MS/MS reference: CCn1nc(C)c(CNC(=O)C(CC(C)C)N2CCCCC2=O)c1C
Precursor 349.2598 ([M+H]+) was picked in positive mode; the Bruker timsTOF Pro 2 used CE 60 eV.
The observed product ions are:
mass  I  ion
68.050  81  C4H6N+
84.081  73  C5H10N+
98.096  36  C6H12N+
100.076  36  C5H10NO+
109.076  1000  C6H9N2+
112.076  41  C6H10NO+
125.108  29  C7H13N2+
137.108  363  C8H13N2+
